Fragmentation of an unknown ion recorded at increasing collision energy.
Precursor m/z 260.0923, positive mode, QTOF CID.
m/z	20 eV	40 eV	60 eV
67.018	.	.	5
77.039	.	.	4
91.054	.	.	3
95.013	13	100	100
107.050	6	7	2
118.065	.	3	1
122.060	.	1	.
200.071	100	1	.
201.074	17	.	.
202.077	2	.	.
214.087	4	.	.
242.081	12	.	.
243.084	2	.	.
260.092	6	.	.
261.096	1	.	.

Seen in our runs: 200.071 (C12H10NO2+) tops the low-energy scan, 95.013 (C5H3O2+) tops the high-energy scan.
Adduct: [M+H]+
Formula: C14H13NO4
Smiles: c1cc(CCC(=O)O)ccc1NC(=O)c1ccoc1
